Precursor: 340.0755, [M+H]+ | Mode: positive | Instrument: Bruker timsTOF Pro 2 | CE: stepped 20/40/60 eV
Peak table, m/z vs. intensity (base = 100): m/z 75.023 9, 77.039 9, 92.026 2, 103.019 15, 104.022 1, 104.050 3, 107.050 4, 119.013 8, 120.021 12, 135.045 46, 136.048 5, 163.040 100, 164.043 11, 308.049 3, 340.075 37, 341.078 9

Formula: C17H13N3O3S
Smiles: COC(=O)c1cccc(C(=O)Nc2nnc(-c3ccccc3)s2)c1
